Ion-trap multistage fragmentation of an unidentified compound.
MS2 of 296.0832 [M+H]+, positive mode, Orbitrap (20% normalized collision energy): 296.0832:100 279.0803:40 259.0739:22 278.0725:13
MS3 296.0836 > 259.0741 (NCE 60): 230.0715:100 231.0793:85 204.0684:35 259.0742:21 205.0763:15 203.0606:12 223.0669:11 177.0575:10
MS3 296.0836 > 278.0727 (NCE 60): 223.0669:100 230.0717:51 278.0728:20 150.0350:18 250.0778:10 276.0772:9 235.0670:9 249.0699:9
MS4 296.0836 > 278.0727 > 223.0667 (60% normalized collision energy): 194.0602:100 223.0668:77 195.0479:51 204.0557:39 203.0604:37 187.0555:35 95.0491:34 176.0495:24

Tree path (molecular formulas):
C16H11FN3O2+ -(FH2O)-> C16H9N3O+
C16H11FN3O2+ -(H2O)-> C16H9FN3O+ -(C2HNO)-> C14H8FN2+
Question: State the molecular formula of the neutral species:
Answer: C16H10FN3O2
Question: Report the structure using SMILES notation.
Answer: O=Nc1c(-c2c(O)[nH]c3ccc(F)cc23)[nH]c2ccccc12
Question: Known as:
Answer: 5'-fluoroindirubinoxime
